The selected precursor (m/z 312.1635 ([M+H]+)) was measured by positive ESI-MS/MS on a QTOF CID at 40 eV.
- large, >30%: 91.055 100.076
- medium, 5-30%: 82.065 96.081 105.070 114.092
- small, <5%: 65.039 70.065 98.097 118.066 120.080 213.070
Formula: C16H25NO3S
Groups: alcohol, sulfonamide, benzene ring, piperidine
Smiles: CC1CC(O)CCN1S(=O)(=O)c1ccccc1C(C)(C)C
